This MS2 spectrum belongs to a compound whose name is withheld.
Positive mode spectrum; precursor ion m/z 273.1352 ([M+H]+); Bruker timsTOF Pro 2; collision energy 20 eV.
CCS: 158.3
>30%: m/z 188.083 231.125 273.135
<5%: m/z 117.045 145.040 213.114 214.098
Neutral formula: C14H16N4O2
Identify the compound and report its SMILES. CC(=O)N1CCN(C(=O)c2ccc(C#N)c(C)n2)CC1
